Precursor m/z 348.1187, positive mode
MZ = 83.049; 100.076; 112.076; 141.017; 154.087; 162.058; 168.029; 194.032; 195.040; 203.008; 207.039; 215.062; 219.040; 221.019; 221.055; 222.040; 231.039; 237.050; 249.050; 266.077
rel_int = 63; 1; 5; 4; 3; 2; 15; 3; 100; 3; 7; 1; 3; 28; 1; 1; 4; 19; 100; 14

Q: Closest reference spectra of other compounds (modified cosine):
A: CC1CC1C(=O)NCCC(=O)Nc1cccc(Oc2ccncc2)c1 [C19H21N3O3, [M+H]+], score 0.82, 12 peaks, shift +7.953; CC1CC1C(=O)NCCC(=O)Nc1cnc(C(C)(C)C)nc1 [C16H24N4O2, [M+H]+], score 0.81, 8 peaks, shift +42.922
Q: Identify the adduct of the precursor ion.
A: [M+H]+
Q: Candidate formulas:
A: C17H18FN3O2S (+3.0 ppm), C9H14F5N7O2 (-4.3 ppm), C11H21Cl2F2N5O (+6.6 ppm), C19H19ClFNO2 (+7.5 ppm); 79 CHNOPSFCl formulas within 10 ppm
Q: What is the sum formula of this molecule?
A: C17H18FN3O2S
Q: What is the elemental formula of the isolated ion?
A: C17H19FN3O2S+
Q: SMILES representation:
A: c1(-c2ccc(F)cc2)ncsc1NC(=O)CCNC(=O)C1CC1C
Q: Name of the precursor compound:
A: N-[4-(4-fluorophenyl)-1,3-thiazol-5-yl]-3-[(2-methylcyclopropyl)formamido]propanamide
Q: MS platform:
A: Bruker timsTOF Pro 2
Q: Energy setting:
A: 40 eV
Q: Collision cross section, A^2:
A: 177.9
